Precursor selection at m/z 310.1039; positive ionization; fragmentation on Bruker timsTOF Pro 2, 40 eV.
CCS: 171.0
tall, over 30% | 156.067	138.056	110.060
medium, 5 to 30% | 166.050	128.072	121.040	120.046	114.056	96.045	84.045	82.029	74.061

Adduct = [M+H]+
Neutral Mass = 309.0961
Precursor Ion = C13H16N3O6+
Formula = C13H15N3O6
Rdbe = 8
Groups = carboxylic acid, amide, alcohol, furan
Smiles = CC(O)(CNC(=O)CCc1nc(-c2ccco2)no1)C(=O)O
Name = 3-{3-[3-(furan-2-yl)-1,2,4-oxadiazol-5-yl]propanamido}-2-hydroxy-2-methylpropanoic acid
